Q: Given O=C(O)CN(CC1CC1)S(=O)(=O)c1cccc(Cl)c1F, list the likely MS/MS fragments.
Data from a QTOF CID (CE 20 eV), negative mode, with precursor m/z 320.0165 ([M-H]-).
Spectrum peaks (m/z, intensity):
intense (> 30 %): 126.056 [C6H8NO2-] / 128.991 [C6H3ClF-] / 190.958 / 192.953 [C6H3ClFO2S-]
moderate (5–30 %): 126.995 / 174.962 [C6H4ClO2S-] / 262.011 [C10H10ClFNO2S-] / 320.018 [C12H12ClFNO4S-]
